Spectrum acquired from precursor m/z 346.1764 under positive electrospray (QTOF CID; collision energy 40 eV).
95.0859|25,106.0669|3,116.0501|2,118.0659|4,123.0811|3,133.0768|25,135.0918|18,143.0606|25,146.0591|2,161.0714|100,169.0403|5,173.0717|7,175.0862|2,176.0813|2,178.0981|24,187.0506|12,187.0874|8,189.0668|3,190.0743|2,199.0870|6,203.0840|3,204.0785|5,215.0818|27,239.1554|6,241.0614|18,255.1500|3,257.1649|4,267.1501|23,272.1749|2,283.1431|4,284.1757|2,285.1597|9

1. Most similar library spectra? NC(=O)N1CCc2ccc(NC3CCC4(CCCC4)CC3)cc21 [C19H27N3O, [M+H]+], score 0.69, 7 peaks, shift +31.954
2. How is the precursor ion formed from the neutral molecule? [M+H]+
3. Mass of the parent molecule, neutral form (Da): 345.1689
4. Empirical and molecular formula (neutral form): C18H23N3O4
5. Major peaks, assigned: 215.0818 C12H11N2O2+, 161.0714 C9H9N2O+, 143.0606 C9H7N2+
6. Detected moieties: carboxylic acid; amide; urea; benzene ring
7. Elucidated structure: NC(=O)N1CCc2ccc(NC(=O)C3(C(=O)O)CCCCCC3)cc21
